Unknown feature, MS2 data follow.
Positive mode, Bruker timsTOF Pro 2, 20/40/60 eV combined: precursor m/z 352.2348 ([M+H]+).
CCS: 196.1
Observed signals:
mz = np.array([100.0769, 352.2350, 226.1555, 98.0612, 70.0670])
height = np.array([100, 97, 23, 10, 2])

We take [M+H]+, so the intact neutral weighs 352.2348 - 1.0073 = 351.2275 Da.
Searched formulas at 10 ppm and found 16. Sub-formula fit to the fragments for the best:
C17H29N5O3 +1.4 ppm, 100%
C12H30ClN9O +3.8 ppm, 100%
C11H30N9O2P +4.3 ppm, 100%
Rather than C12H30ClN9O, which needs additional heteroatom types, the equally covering C17H29N5O3 is selected (+1.4 ppm, RDBE 6).
Product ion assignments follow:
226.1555 C11H20N3O2+, loss of C6H10N2O
100.0769 C5H10NO+, loss of C12H20N4O2; methylene-morpholinium
98.0612 C5H8NO+, loss of C12H22N4O2
Fragment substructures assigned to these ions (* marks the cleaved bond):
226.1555 *CN1CCN(C(=O)CN2CCOCC2)CC1
100.0769 *CN1CCOCC1
98.0612 *CN1CCOCC1
Verdict: 1-{4-[(5-tert-butyl-1,2,4-oxadiazol-3-yl)methyl]piperazin-1-yl}-2-(morpholin-4-yl)ethan-1-one, formula C17H29N5O3, SMILES CC(C)(C)c1nc(CN2CCN(C(=O)CN3CCOCC3)CC2)no1.
